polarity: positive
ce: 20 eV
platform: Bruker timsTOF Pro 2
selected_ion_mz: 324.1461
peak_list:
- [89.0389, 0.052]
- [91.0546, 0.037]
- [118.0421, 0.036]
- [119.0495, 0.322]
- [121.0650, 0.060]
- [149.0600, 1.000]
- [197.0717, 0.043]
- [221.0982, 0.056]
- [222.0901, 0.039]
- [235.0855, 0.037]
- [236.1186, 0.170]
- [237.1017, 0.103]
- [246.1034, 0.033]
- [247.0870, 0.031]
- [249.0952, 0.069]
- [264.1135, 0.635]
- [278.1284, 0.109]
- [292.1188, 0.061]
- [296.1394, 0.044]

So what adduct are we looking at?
[M+H]+
Best-fit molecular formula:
C17H17N5O2
Deduced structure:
COCc1cccc(C(=O)Nc2ccc(C)c(-n3cnnn3)c2)c1
